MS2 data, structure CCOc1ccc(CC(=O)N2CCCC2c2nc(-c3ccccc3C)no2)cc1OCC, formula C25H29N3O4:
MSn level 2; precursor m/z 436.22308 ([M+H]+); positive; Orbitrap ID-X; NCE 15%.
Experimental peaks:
high (>30%) at m/z 70.06464 [C4H8N+] 276.15951 [C16H22NO3+].
mid (5-30%) at m/z 230.12868 [C13H16N3O+] 304.15460 436.22385 [C25H30N3O4+].
low (<5%) at m/z 179.10643 [C11H15O2+].
